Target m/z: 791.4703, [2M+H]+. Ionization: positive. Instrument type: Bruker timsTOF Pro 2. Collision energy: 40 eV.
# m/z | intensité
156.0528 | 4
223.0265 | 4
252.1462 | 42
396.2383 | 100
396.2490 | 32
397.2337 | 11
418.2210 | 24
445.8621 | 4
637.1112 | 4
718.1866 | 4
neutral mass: 395.2321
formula: C22H29N5O2
smiles: COc1ccnc(NC2CCN(C(=O)NC(c3ccccc3)C3CCC3)CC2)n1
